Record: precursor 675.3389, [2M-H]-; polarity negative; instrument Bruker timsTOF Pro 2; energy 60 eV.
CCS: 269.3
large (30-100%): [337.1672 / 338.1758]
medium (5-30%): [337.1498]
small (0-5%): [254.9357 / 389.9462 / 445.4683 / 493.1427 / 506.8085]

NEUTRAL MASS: 338.1743
FORMULA: C19H22N4O2
FRAGMENTS: 337.1672 C19H21N4O2-
